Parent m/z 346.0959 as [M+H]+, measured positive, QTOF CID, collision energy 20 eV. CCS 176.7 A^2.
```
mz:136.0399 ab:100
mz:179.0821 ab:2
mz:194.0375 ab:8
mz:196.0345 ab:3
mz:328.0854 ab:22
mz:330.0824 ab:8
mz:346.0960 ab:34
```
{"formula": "C17H16ClN3O3", "name": "N-[1-(2-chlorophenyl)-2-oxopyrrolidin-3-yl]-2-methoxypyridine-3-carboxamide", "smiles": "O=C(NC1CCN(c2ccccc2Cl)C1=O)c1cccnc1OC"}
